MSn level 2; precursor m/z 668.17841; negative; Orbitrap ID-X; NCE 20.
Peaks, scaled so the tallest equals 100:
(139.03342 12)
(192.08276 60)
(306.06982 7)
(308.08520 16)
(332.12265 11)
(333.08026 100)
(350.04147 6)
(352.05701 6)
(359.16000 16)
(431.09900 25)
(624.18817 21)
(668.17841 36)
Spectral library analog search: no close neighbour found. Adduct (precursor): [M-H]-. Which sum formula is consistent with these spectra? C35H32FN5O4S2. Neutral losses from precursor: CO2 (carbon dioxide) to 624.18817. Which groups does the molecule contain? carboxylic acid; amide; tertiary amine; benzene ring; thiazole; aryl fluoride; alkyne. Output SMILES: c1(C(=O)Nc2nc3ccccc3s2)cccc2c1CN(c1nc(C(=O)O)c(CCCOc3ccc(C#CCN(C)C)cc3F)s1)CC2.
